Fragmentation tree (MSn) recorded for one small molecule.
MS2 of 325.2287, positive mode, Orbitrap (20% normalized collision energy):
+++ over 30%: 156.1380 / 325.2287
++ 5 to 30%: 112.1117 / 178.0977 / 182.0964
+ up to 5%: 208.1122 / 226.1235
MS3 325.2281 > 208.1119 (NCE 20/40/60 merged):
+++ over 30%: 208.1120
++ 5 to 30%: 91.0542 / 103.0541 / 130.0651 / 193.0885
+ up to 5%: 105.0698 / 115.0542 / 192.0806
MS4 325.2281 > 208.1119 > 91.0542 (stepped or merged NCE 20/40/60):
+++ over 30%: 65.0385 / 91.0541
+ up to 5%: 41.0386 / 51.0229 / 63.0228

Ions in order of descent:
C21H29N2O+ -(C6H15NO)-> C15H14N+ -(C8H7N)-> C7H7+
{"adduct": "[M+H]+", "formula": "C21H28N2O", "smiles": "OC(CN1CCCCCC1)CN(c1ccccc1)c1ccccc1"}
